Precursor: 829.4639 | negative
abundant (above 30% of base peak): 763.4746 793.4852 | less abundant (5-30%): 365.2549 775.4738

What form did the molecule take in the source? [M+Cl]-. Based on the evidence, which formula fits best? C43H66N6O8. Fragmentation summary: 793.4852 C43H65N6O8-, 775.4738 C43H63N6O7-, 763.4746 C42H63N6O7-. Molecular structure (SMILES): CCN(CC)CCCCC(NC(=O)C(CC(C)C)NC(=O)C(C)NC(=O)C(Cc1ccccc1)NC(=O)c1ccc(C(C)(C)C)cc1)C(=O)NC(CO)C(=O)OC. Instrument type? Orbitrap ID-X. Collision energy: 20% (normalized).
